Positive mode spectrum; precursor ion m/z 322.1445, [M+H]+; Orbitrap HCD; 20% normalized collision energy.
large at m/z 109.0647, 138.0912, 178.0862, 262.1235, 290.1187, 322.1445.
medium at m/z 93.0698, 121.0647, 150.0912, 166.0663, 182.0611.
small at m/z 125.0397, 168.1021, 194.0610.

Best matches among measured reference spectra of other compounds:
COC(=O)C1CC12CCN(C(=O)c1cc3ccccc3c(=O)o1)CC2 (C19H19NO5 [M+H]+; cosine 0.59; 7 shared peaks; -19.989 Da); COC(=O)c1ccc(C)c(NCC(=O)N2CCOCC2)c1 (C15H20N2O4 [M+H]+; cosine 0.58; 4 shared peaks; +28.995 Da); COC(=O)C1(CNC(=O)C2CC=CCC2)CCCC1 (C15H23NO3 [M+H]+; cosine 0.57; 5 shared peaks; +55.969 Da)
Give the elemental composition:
C17H20FNO4
Determine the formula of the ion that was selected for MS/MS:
C17H21FNO4+
Compute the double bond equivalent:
8
Connectivity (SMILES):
COC(=O)C1CC12CCN(C(=O)COc1ccc(F)cc1)CC2
